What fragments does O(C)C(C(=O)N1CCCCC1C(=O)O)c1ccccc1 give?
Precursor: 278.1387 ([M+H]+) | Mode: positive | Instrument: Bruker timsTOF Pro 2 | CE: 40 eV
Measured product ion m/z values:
strong (>30%): 218.116 84.081 [C5H10N+]
medium (5-30%): 172.111 107.050 [C7H7O+] 91.055 [C7H7+] 79.056 [C6H7+]
weak (<5%): 106.067 [C7H8N+] 104.064 [C8H8+]
Collision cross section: 157.7
